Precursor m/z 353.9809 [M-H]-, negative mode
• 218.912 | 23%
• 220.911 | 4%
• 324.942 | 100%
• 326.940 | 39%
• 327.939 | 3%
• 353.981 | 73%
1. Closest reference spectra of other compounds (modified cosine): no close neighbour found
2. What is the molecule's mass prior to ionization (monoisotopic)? 354.9878
3. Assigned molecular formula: C14H14BrNO3S
4. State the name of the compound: 4-bromo-N-(4-ethoxyphenyl)benzene-1-sulfonamide
5. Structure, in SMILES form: O(CC)c1ccc(NS(=O)(=O)c2ccc(Br)cc2)cc1
6. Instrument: Bruker timsTOF Pro 2
7. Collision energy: 20 eV
8. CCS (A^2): 174.7
